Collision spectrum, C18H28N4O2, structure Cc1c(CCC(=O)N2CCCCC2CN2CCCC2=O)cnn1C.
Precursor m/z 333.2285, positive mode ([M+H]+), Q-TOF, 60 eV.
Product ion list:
strong (>30%): 81.070 [C6H9+] 98.060 [C5H8NO+] 98.097 [C6H12N+] 109.076 [C6H9N2+]
medium (5-30%): 70.065 [C4H8N+] 79.054 [C6H7+] 165.139 [C10H17N2+] 183.150 [C10H19N2O+]
